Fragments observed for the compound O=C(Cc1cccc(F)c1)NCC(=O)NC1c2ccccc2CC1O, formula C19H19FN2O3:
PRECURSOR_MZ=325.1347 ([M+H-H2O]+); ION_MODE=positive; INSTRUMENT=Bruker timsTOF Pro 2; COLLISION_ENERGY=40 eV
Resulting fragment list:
data <- data.frame(mz = c(77.040, 79.055, 91.055, 103.055, 105.070, 109.045, 115.055, 117.058, 132.081, 133.065, 144.082, 189.103),
  y = c(3, 5, 7, 4, 26, 36, 100, 4, 52, 88, 3, 5),
  label = c(NA, NA, NA, "C8H7+", NA, "C7H6F+", "C9H7+", "C8H7N+", NA, "C9H9O+", NA, NA))
